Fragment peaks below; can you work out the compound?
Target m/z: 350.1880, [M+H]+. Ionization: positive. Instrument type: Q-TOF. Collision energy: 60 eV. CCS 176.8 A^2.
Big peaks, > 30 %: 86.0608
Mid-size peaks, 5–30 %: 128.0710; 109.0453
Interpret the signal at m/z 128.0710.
C6H10NO2+
Assign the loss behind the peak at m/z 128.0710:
C12H15FN2O
Fingerprint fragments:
109.0453 = fluorobenzyl
MolecularFormula:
C18H24FN3O3
Rings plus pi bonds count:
8
Structure, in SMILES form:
CC(=O)N1CCOCC1C(=O)N1CCN(Cc2cccc(F)c2)CC1
